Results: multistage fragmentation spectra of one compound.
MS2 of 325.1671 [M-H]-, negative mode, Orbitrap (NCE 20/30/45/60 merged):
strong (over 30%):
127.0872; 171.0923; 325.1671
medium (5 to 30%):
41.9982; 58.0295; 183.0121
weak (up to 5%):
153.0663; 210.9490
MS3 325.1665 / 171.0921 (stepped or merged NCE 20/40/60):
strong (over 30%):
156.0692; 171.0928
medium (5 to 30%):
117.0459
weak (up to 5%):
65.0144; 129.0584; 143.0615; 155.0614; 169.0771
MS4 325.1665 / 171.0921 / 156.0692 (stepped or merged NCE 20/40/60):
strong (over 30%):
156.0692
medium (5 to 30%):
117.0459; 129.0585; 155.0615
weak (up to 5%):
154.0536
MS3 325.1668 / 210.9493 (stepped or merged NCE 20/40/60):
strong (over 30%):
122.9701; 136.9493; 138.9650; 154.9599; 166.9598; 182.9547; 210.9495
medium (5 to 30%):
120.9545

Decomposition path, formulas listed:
C18H21N4O2-, minus C7H10N2O2 gives C11H11N2-, minus CH3 gives C10H8N2-
Q: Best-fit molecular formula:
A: C18H22N4O2
Q: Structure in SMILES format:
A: CCc1cc(NC(=O)N2CCCC(C(N)=O)C2)c2ccccc2n1
